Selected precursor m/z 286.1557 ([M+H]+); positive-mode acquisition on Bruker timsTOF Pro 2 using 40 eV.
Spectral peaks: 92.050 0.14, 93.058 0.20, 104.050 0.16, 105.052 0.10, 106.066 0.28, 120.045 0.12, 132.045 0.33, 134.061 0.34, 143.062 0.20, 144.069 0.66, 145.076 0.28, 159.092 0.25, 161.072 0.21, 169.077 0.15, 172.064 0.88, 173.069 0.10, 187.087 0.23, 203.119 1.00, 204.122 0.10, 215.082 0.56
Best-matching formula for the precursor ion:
C16H20N3O2+
What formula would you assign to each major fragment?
215.082 C12H11N2O2+, 203.119 C12H15N2O+, 172.064 C10H8N2O+, 144.069 C9H8N2+, 134.061 C8H8NO+
Write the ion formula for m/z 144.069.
C9H8N2+
Molecular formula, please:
C16H19N3O2
Structure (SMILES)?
C(=O)(c1cccc(NCc2cc(C)on2)c1)N1CCCC1
